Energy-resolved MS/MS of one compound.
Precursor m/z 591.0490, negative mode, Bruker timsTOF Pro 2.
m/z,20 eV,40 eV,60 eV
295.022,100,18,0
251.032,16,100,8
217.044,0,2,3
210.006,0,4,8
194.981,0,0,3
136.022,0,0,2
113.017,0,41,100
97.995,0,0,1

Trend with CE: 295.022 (C12H11N2O3S2-) dominant early, 113.017 (C4H5N2S-) dominant late.
Which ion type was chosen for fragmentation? [2M-H]-
What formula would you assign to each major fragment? 295.022 C12H11N2O3S2-; 251.032 C11H11N2OS2-; 113.017 C4H5N2S-
What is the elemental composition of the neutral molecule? C12H12N2O3S2
Please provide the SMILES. CC(C(=O)NCc1nc(C(=O)O)cs1)c1cccs1
